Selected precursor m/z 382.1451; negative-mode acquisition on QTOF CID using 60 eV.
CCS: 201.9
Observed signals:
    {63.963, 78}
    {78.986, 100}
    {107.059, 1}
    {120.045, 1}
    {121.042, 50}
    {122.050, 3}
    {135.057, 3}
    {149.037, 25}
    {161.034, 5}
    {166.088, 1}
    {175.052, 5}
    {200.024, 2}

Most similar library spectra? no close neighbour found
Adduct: [M-H]-
Molecular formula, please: C17H25N3O5S
Ring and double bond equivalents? 7
Enter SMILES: COc1cc(NC(=O)C(C)NC(=O)C2CCCC2)ccc1NS(C)(=O)=O
